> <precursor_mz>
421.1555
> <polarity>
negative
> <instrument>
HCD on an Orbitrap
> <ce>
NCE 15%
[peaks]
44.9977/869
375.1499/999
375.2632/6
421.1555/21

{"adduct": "[M+HCOO]-", "candidate_formulas": "C18H24N4O3S (+1.0 ppm), C13H27F3N4OS2 (-1.4 ppm), C15H28ClF3N2OS (+2.7 ppm); 48 CHNOPSFCl formulas within 5 ppm", "formula": "C18H24N4O3S", "fragments": "375.1499 C18H23N4O3S-", "groups": "amide; sulfonamide; benzene ring; pyrrolidine; pyrazole", "smiles": "Cn1cc(CCCNC(=O)c2cccc(S(=O)(=O)N3CCCC3)c2)cn1"}
